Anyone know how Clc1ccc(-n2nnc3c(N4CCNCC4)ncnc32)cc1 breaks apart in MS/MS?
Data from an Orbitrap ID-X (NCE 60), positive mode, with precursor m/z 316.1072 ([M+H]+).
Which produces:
S over 30%: m/z 44.049 [C2H6N+],70.065 [C4H8N+],167.048,177.021,202.016,209.082,210.090,245.059
M 5 to 30%: m/z 56.049 [C3H6N+],81.045,150.010,175.006,183.079,194.046 [C10H4N5+],197.082,218.048
